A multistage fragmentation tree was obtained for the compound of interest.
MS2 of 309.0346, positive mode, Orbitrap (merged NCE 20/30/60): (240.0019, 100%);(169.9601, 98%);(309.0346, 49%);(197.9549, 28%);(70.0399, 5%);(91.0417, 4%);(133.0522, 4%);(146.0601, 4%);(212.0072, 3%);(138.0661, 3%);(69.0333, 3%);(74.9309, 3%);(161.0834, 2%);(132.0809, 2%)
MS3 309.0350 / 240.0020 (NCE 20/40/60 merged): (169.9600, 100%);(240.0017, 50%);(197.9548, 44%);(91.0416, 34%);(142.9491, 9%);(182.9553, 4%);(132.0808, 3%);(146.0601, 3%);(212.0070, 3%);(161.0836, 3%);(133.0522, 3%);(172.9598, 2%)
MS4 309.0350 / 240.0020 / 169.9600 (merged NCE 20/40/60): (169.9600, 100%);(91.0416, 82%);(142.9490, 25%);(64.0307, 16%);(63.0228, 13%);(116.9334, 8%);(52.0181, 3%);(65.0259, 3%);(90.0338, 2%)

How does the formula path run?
C12H14BrN4O+, minus C2H3N3 gives C10H11BrNO+, minus C4H6O gives C6H5BrN+
adduct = [M+H]+
formula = C12H13BrN4O
smiles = CC(Cn1cncn1)C(=O)Nc1ccc(Br)cc1
